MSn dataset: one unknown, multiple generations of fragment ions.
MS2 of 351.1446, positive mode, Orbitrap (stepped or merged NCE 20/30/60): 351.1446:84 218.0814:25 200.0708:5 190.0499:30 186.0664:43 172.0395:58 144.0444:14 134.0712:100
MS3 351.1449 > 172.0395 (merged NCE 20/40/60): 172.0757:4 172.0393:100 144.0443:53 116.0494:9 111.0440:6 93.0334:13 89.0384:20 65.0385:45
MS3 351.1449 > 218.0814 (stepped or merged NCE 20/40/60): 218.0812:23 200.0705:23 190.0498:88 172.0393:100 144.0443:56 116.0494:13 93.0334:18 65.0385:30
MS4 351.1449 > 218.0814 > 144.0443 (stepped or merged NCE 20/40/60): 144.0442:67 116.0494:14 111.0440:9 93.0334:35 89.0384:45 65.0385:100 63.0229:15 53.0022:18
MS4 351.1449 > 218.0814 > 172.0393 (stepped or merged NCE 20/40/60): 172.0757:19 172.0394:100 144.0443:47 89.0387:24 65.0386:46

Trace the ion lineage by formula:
C19H19N4O3+ -(C9H13N3O)-> C10H6NO2+
C19H19N4O3+ -(C7H7N3)-> C12H12NO3+ -(C3H6O2)-> C9H6NO+
C19H19N4O3+ -(C7H7N3)-> C12H12NO3+ -(C2H6O)-> C10H6NO2+
Question: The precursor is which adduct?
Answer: [M+H]+
Question: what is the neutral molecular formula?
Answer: C19H18N4O3
Question: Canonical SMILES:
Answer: CCOc1ccccc1NC(=O)C1CC(=O)n2c(nc3ccccc32)N1
